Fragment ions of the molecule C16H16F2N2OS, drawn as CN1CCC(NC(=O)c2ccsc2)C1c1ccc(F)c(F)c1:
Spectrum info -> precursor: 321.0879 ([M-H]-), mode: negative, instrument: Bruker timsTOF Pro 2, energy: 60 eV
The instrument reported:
**30-100%** 82.9960; 113.0209
**5-30%** 93.0139; 152.0161
**0-5%** 75.0227
CCS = 173.8
